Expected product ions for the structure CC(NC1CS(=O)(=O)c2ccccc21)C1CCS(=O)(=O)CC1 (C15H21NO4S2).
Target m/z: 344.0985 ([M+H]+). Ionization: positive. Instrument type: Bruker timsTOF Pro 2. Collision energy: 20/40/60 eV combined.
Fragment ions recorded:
67.054 -> 0.126 [C5H7+] / 77.039 -> 0.277 [C6H5+] / 93.070 -> 0.084 [C7H9+] / 95.086 -> 1.000 [C7H11+] / 97.101 -> 0.043 [C7H13+] / 103.055 -> 0.720 [C8H7+] / 111.027 -> 0.083 [C6H7S+] / 118.042 -> 0.024 / 161.063 -> 0.833 [C7H13O2S+] / 163.060 -> 0.050 / 167.016 -> 0.472 [C8H7O2S+] / 169.013 -> 0.023 / 178.090 -> 0.468 [C7H16NO2S+] / 180.087 -> 0.027 / 184.043 -> 0.103 [C8H10NO2S+] / 344.099 -> 0.979 [C15H22NO4S2+]
Ion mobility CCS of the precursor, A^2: 173.2
